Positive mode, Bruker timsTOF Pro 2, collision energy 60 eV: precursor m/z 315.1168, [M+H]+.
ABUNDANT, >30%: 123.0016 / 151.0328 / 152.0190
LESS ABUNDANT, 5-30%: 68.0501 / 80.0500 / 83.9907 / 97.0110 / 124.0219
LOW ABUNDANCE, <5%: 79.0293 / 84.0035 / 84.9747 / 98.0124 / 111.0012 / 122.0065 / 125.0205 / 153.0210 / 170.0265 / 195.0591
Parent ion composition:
C17H19N2O2S+
The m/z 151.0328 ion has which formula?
C7H7N2S+
From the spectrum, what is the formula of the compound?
C17H18N2O2S
Assigned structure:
Cc1ccc2c(c1)CN(C(=O)c1csc(C3CC3)n1)CCO2
